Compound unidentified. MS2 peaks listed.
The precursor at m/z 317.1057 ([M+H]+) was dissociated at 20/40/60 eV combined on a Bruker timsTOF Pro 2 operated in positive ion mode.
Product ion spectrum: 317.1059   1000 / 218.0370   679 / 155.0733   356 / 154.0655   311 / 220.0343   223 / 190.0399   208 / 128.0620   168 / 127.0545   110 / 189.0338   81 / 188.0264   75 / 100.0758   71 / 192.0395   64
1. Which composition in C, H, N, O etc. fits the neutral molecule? C17H17ClN2O2
2. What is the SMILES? CC1C(O)CCN1C(=O)c1cncc(-c2ccc(Cl)cc2)c1
